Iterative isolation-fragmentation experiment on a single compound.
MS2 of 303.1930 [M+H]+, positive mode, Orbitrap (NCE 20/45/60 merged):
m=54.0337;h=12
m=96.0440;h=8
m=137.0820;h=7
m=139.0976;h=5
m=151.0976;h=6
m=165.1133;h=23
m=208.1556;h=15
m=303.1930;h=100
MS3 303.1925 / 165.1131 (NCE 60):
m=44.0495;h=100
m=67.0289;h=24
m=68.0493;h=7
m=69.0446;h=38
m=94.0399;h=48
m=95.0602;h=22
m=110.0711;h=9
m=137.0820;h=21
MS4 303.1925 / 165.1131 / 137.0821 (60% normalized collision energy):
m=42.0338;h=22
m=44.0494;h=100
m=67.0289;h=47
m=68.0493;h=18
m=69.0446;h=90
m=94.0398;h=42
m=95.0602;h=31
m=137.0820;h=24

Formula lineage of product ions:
C15H23N6O+, minus C7H10N2O gives C8H13N4+, minus C2H4 gives C6H9N4+
1. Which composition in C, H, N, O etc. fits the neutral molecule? C15H22N6O
2. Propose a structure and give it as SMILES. CCNc1nccc(N2CCN(Cc3cnoc3C)CC2)n1
